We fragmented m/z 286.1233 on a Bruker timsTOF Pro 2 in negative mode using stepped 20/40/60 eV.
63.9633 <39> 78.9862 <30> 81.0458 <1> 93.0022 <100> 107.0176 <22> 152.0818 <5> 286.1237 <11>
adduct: [M-H]-
formula: C12H21N3O3S
precursor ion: C12H20N3O3S-
fragments: 93.0022 C2H5O2S-, 78.9862 CH3O2S-, 63.9633 O2S-
smiles: CCn1nc(C)cc1C(=O)NC(C)CS(=O)(=O)CC
